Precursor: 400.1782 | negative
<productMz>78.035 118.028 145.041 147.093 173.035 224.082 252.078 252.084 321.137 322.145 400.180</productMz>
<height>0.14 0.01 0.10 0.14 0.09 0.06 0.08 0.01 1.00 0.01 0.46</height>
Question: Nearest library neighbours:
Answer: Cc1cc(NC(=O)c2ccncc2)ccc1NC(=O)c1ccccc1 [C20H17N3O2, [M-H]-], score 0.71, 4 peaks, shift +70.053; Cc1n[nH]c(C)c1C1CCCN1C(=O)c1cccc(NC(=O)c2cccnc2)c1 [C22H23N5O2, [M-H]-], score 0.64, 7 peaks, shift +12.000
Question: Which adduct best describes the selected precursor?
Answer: [M-H]-
Question: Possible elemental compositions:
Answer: C15H25ClFN9O (0.0 ppm), C23H23N5O2 (+0.8 ppm), C15H24F5N5O2 (+1.1 ppm); 82 CHNOPSFCl formulas within 10 ppm
Question: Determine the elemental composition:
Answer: C23H23N5O2
Question: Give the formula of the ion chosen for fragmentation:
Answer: C23H22N5O2-
Question: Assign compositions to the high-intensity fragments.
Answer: 321.137 C18H17N4O2-, 252.078 C14H10N3O2-, 224.082 C13H10N3O-, 173.035 C9H5N2O2-, 147.093 C9H11N2-, 145.041 C8H5N2O-, 78.035 C5H4N-
Question: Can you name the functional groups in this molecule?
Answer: amide; benzene ring; pyridine
Question: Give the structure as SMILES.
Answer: c1cc(C(=O)Nc2cccc(CNC(=O)c3ccc(NCC4CC4)nc3)c2)ccn1
Question: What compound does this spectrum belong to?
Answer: 6-[(cyclopropylmethyl)amino]-N-{[3-(pyridine-4-amido)phenyl]methyl}pyridine-3-carboxamide
Question: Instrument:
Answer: Bruker timsTOF Pro 2
Question: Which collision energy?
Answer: 40 eV
Question: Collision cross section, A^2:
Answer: 210.3
